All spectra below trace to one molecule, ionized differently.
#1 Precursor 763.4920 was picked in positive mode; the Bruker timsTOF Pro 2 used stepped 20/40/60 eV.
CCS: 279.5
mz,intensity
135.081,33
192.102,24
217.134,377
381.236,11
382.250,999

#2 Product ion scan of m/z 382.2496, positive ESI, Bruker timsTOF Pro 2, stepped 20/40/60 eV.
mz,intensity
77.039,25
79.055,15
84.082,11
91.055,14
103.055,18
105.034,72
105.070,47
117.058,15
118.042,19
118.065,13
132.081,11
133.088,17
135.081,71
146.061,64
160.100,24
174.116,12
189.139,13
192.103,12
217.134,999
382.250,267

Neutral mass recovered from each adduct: 381.2424 from 763.4920 as [2M+H]+, 381.2423 from 382.2496 as [M+H]+.
{"formula": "C23H31N3O2", "fragments": "from the [M+H]+ precursor, 217.134 C13H17N2O+; 146.061 C9H8NO+; 135.081 C9H11O+; 105.070 C8H9+; 105.034 C7H5O+", "smiles": "CCN1CCN(c2ccc(C(=O)N(C)CCc3ccccc3OC)cc2)CC1"}
